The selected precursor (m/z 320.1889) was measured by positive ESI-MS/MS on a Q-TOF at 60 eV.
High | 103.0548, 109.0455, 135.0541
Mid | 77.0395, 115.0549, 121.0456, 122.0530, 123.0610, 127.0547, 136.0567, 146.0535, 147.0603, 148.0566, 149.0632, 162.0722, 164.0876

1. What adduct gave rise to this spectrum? [M+H]+
2. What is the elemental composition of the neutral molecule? C16H22FN5O
3. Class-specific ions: 109.0455 = fluorobenzyl
4. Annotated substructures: tertiary amine, benzene ring, morpholine, aryl fluoride
5. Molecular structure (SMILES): C(CC)Cn1nnnc1CN1CCOC(c2ccc(F)cc2)C1
6. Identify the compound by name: 4-[(1-butyl-1H-1,2,3,4-tetrazol-5-yl)methyl]-2-(4-fluorophenyl)morpholine
